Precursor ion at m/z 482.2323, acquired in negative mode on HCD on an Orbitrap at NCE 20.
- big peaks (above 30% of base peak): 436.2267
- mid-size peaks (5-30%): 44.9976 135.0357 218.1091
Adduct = [M+HCOO]-
Formula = C23H28FN7O
Fragments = 436.2267 C23H27FN7O-
Neutral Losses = CH2O2 (formic acid from the adduct) to 436.2267
Smiles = CC(C)(C)c1ccc(NC(=O)N2CCN(Cc3nnnn3-c3ccc(F)cc3)CC2)cc1
